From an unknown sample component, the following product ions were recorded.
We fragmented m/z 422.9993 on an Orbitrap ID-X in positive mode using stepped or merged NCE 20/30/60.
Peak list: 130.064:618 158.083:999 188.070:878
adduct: [M+H]+
formula: C17H15BrN2O4S
smiles: O=C(O)C(Cc1c[nH]c2ccccc12)NS(=O)(=O)c1ccc(Br)cc1
